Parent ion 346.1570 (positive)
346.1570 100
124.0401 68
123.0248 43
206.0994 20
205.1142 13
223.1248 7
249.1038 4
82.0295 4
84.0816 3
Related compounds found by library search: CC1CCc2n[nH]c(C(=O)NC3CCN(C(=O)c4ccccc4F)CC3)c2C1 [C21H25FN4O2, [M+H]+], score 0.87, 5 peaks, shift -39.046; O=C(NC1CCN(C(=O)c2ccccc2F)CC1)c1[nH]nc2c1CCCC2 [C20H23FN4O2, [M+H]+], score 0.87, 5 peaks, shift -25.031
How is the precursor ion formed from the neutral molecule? [M+H]+
Neutral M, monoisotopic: 345.1489
Q: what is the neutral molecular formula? C18H20FN3O3
Peak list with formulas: 249.1038 C13H14FN2O2+; 223.1248 C12H16FN2O+; 206.0994 C12H13FNO+; 205.1142 C12H14FN2+; 123.0248 C7H4FO+; 84.0816 C5H10N+
Identify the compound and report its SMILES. Cc1noc(C)c1C(=O)NC1CCN(C(=O)c2ccccc2F)CC1
Which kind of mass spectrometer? Bruker timsTOF Pro 2
Energy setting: 20 eV
CCS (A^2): 184.4
